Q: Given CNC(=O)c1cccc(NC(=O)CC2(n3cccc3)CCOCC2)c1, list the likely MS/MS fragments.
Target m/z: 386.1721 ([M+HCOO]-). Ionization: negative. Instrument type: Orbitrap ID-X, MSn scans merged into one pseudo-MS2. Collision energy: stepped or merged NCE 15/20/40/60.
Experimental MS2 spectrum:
{"ions": [[41.9983, 0.03, "CNO-"], [44.9977, 0.04], [66.0346, 0.70, "C4H4N-"], [92.0504, 0.05, "C6H6N-"], [93.0341, 0.02], [106.0661, 0.02, "C7H8N-"], [149.0715, 0.05, "C8H9N2O-"], [160.0765, 0.04, "C10H10NO-"], [175.0508, 0.17, "C9H7N2O2-"], [243.1135, 0.04, "C14H15N2O2-"], [273.1244, 0.53, "C15H17N2O3-"], [318.1814, 0.03], [340.1661, 1.00, "C19H22N3O3-"]]}
